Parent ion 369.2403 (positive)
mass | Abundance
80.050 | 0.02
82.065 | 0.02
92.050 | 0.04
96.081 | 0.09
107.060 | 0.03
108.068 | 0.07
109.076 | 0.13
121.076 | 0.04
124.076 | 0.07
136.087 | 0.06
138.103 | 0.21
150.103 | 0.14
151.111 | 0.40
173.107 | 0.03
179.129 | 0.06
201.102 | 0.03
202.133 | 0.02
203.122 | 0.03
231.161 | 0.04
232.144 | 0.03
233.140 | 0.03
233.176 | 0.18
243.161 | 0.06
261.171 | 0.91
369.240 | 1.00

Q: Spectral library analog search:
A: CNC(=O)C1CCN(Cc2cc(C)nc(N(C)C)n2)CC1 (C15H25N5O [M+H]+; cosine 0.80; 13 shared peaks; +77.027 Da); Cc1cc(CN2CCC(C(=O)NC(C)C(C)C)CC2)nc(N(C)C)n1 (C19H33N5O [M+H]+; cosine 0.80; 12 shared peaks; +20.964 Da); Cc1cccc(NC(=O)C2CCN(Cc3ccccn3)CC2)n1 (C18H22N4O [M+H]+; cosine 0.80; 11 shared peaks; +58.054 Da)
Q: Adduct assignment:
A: [M+H]+
Q: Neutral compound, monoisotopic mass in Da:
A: 368.2325
Q: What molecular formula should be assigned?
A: C20H28N6O
Q: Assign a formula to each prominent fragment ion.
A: 261.171 C14H21N4O+, 233.176 C13H21N4+, 150.103 C8H12N3+, 138.103 C7H12N3+, 109.076 C6H9N2+
Q: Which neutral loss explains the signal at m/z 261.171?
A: C6H8N2
Q: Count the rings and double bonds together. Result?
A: 10
Q: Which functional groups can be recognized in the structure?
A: amide; tertiary amine; pyridine; piperidine; pyrimidine
Q: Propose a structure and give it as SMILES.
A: Cc1ccc(NC(=O)C2CCN(Cc3cc(C)nc(N(C)C)n3)CC2)nc1
Q: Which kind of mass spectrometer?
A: Bruker timsTOF Pro 2
Q: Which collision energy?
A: stepped 20/40/60 eV
Q: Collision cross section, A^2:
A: 197.8
